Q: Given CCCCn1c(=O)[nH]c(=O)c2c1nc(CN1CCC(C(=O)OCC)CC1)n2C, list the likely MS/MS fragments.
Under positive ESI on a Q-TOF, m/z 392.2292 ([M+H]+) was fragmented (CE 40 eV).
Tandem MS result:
136.0510	16
142.0868	6	C7H12NO2+
150.0668	8
162.0303	15	C7H4N3O2+
170.1183	40	C9H16NO2+
179.0573	58	C7H7N4O2+
180.0777	6
181.0742	3
193.0724	3	C8H9N4O2+
194.0932	9
195.0995	6
235.1198	100	C11H15N4O2+
Ion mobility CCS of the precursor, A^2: 199.9
